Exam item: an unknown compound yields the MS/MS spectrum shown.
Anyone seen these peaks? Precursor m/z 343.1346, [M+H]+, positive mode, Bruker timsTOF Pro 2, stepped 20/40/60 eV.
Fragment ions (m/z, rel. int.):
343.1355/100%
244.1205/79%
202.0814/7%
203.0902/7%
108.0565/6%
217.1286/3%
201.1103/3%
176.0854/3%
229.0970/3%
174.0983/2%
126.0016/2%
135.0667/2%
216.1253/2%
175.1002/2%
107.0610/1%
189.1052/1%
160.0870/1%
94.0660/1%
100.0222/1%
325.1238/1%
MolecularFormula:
C16H18N6OS
Translate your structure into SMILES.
Cc1cc(C(=O)Nc2c(-c3cnn(C)c3)nc3n2CCCC3)ns1
